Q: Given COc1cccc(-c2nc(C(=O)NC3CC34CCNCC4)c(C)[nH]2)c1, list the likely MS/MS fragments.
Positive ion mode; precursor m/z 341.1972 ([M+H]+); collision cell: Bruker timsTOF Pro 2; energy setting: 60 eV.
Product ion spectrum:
m/z 110.0964, Int. 8 (C7H12N+) / m/z 117.0575, Int. 7 (C8H7N+) / m/z 119.0494, Int. 8 (C8H7O+) / m/z 133.0650, Int. 16 / m/z 134.0606, Int. 23 (C8H8NO+) / m/z 144.0686, Int. 15 (C9H8N2+) / m/z 146.0606, Int. 19 / m/z 160.0762, Int. 100 / m/z 172.0635, Int. 26 (C10H8N2O+) / m/z 174.0554, Int. 32 / m/z 200.0589, Int. 41 (C11H8N2O2+) / m/z 215.0824, Int. 84 (C12H11N2O2+)
